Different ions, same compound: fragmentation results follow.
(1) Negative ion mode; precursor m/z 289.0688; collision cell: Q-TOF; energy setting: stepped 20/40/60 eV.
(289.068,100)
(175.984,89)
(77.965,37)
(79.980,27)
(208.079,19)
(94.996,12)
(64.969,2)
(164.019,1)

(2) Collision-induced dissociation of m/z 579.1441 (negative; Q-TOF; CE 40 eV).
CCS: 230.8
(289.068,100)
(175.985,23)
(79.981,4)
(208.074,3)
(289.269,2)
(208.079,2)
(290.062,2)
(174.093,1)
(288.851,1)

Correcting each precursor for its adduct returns 290.0761 from 289.0688 as [M-H]-, 290.0757 from 579.1441 as [2M-H]-.
{"formula": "C11H18N2O3S2", "fragments": "from the [M-H]- precursor, 208.079 C11H14NOS-, 175.984 C5H6NO2S2-, 94.996 C5H3S-, 79.980 H2NO2S-, 77.965 NO2S-", "smiles": "CC(C)CC(=O)NCCc1ccc(S(N)(=O)=O)s1", "name": "3-methyl-N-[2-(5-sulfamoylthiophen-2-yl)ethyl]butanamide"}
